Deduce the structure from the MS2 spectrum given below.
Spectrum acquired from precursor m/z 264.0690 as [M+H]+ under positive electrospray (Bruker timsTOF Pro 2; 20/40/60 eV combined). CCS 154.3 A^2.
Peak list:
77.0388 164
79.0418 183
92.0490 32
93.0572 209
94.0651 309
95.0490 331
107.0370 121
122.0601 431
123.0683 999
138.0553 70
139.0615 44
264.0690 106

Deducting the [M+H]+ adduct from the precursor gives 264.0690 - 1.0073 = 263.0617 Da.
Mass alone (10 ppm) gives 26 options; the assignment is C13H13NO3S, error +0.4 ppm, RDBE 8.
Assign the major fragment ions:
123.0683 C7H9NO+, loss of C6H5O2S
122.0601 C7H8NO+, loss of C6H6O2S
95.0490 C6H7O+, loss of C7H7NO2S
94.0651 C6H8N+, loss of C7H6O3S
93.0572 C6H7N+, loss of C7H7O3S
The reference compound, COc1cccc(NS(=O)(=O)c2ccccc2)c1, has the formula C13H13NO3S.
Some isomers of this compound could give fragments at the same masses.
